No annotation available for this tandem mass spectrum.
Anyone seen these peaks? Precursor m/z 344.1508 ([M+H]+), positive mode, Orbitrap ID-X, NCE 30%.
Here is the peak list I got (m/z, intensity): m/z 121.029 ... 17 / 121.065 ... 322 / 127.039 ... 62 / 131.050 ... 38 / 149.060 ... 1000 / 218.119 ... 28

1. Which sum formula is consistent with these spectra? C19H21NO5
2. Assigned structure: CCOc1ccccc1C(=O)N1CCC(Oc2cc(C)oc(=O)c2)C1
